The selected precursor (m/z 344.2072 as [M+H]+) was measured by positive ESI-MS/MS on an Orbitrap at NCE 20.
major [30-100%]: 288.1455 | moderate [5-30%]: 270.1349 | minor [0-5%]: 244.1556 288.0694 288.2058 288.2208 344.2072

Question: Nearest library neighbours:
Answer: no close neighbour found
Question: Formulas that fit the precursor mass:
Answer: C15H31F2NO3S (+1.9 ppm), C14H30FNO7 (-2.1 ppm), C18H25N5O2 (-2.6 ppm), C12H30ClN5O4 (+3.8 ppm); 15 CHNOPSFCl formulas within 5 ppm
Question: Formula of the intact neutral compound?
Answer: C18H25N5O2
Question: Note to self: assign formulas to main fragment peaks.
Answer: 288.1455 C14H18N5O2+; 270.1349 C14H16N5O+; 244.1556 C13H18N5+
Question: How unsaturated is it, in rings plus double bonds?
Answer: 9
Question: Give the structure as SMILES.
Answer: CC(C)(C)OC(=O)N1CCC(c2nnc3ccc(C4CC4)nn23)CC1
